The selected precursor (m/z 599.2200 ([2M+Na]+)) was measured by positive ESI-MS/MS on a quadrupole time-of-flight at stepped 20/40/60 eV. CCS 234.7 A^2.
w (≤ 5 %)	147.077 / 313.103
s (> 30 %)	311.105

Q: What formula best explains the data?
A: C13H16N6S
Q: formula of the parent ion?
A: C26H32N12NaS2+
Q: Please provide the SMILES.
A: CCc1nnc(CSc2nnc(C)c(C)c2C#N)n1C
Q: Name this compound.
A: 3-{[(5-ethyl-4-methyl-4H-1,2,4-triazol-3-yl)methyl]sulfanyl}-5,6-dimethylpyridazine-4-carbonitrile
